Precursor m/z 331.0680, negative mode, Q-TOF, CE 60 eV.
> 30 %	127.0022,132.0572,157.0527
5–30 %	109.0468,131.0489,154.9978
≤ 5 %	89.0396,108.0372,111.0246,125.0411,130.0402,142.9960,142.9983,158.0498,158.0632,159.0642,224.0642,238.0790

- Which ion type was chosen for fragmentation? [M-H]-
- Exercise: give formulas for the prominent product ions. 154.9978 C7H4FOS-; 127.0022 C6H4FS-; 109.0468 C7H6F-; 89.0396 C7H5-
- m/z 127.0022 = C6H4FS-
- Give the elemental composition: C15H13FN4O2S
- Elucidated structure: Cc1cc(F)ccc1S(=O)(=O)Nc1cnccc1-n1cccn1
